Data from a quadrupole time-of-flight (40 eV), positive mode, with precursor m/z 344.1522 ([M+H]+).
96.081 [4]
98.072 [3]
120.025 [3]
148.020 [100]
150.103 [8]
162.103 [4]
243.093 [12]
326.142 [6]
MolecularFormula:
C17H18FN5O2
PRECURSOR_FORMULA:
C17H19FN5O2+
Precursor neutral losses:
H2O (water) to 326.142
Exam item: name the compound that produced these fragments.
2-fluoro-5-{3-hydroxy-3-[(4-methyl-4H-1,2,4-triazol-3-yl)methyl]piperidine-1-carbonyl}benzonitrile
Give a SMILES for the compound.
Cn1cnnc1CC1(O)CCCN(C(=O)c2ccc(F)c(C#N)c2)C1
